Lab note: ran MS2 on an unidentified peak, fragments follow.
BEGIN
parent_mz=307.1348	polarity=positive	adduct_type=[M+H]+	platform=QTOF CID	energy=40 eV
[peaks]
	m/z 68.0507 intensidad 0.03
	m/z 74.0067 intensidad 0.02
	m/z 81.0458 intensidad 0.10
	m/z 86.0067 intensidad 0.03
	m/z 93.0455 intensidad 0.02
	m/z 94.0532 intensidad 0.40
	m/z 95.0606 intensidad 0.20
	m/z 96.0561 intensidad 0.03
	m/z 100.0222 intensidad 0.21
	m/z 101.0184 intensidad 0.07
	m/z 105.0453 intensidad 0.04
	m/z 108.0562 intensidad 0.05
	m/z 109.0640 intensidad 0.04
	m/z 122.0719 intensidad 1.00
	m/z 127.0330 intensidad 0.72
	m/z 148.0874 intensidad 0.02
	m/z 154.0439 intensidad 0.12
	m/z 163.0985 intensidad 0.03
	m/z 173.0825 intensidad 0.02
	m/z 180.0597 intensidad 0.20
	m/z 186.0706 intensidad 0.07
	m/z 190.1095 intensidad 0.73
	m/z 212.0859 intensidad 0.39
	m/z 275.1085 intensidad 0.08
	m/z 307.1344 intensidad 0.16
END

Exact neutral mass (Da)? 306.1263. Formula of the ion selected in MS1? C13H19N6OS+. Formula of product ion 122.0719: C6H8N3+. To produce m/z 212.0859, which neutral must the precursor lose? C4H5N3. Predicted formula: C13H18N6OS. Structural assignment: COCCc1nsc(N2CCN(c3ccnnc3)CC2)n1.
